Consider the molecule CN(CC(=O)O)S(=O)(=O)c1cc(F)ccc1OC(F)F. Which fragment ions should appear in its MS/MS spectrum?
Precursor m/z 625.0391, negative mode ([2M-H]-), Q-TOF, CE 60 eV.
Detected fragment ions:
174.987:3 161.022:40 154.067:13 111.025:100
